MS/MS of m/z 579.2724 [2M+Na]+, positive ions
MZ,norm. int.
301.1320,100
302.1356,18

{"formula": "C18H18N2O", "instrument": "Bruker timsTOF Pro 2", "collision_energy": "40 eV", "ccs": "246.1"}
